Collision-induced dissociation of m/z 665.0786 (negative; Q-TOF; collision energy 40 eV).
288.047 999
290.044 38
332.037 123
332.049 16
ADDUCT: [2M-H]-
FORMULA: C13H16ClNO5S
FRAGMENTS: 332.037 C13H15ClNO5S-, 288.047 C12H15ClNO3S-
GROUPS: carboxylic acid, sulfonamide, benzene ring, morpholine, aryl chloride
SMILES: Cc1cccc(Cl)c1S(=O)(=O)N1CCOCC1CC(=O)O
